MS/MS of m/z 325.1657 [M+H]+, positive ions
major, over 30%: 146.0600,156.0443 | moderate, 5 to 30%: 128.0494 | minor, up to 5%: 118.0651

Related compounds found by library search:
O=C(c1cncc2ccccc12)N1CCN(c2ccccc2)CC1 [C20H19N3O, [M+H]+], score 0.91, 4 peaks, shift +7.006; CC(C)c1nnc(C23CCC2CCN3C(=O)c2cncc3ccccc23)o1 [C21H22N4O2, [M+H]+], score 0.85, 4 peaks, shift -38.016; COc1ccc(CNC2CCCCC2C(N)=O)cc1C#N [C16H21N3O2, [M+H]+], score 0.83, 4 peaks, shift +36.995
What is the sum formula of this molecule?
C18H20N4O2
Functional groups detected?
amide; urea; benzene ring; pyridine; piperidine
Compound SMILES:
O=C(c1cncc2ccccc12)N1CCC(N2CCNC2=O)CC1
Which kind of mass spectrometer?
Orbitrap ID-X
Collision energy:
NCE 60
